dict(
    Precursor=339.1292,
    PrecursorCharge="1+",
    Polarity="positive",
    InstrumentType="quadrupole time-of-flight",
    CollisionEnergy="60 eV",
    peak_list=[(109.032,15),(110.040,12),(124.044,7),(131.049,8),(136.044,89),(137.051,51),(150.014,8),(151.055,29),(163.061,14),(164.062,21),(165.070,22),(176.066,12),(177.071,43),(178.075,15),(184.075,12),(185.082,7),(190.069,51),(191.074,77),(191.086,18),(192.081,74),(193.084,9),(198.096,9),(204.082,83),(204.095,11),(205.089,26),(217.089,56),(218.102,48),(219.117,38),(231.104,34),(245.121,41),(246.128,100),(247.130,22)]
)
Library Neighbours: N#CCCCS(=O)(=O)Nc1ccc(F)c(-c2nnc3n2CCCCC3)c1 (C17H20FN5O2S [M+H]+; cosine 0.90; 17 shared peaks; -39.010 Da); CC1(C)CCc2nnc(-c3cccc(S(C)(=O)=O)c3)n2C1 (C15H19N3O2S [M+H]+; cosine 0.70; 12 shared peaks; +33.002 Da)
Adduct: [M+H]+
Neutral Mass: 338.1213
Candidate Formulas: C13H13F3N8 (+1.2 ppm), C15H19FN4O2S (+1.9 ppm), C11H21F3O8 (+9.1 ppm); 73 CHNOPSFCl formulas within 10 ppm
Formula: C15H19FN4O2S
Fragments: 245.121 C13H14FN4+; 217.089 C11H10FN4+; 191.074 C9H8FN4+
Smiles: CCS(=O)(=O)Nc1cc(-c2nnc3n2CCCCC3)ccc1F
